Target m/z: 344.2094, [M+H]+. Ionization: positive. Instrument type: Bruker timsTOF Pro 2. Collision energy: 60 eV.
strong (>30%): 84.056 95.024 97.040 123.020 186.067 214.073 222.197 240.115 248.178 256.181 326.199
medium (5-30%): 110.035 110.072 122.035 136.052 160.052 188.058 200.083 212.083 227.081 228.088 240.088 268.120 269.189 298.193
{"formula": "C18H25N5O2", "smiles": "C(=O)(Nc1cc(C2CCC(C(C)(C)C)CC2)n[nH]1)c1ccc(=O)[nH]n1"}
